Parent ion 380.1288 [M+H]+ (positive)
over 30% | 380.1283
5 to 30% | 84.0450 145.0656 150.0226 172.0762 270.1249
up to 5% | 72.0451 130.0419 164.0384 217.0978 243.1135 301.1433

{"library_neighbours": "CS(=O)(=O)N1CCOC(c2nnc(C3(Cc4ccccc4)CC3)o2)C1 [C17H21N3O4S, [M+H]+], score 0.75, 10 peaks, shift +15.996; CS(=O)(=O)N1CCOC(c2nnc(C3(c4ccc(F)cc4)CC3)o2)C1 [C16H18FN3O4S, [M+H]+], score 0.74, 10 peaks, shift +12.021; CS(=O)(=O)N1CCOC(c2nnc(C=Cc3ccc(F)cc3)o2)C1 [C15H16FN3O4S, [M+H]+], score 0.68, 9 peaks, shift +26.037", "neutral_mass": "379.1202", "formula": "C17H21N3O5S", "precursor_ion": "C17H22N3O5S+", "fragments": "301.1433 C16H19N3O3+; 270.1249 C15H16N3O2+; 217.0978 C12H13N2O2+; 150.0226 C4H8NO3S+; 145.0656 C10H9O+; 84.0450 C4H6NO+; 72.0451 C3H6NO+", "smiles": "COc1cccc(C2CC2c2nnc(C3CN(S(C)(=O)=O)CCO3)o2)c1", "name": "4-methanesulfonyl-2-{5-[2-(3-methoxyphenyl)cyclopropyl]-1,3,4-oxadiazol-2-yl}morpholine", "instrument": "Bruker timsTOF Pro 2", "collision_energy": "20/40/60 eV combined", "ccs": "192.9"}
